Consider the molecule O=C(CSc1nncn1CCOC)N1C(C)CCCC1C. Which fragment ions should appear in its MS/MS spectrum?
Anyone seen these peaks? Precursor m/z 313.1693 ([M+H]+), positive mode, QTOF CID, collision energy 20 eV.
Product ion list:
strong (>30%): 200.050 [C7H10N3O2S+] 313.170 [C14H25N4O2S+]
medium (5-30%): 114.129 [C7H16N+] 202.046
Collision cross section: 175.1
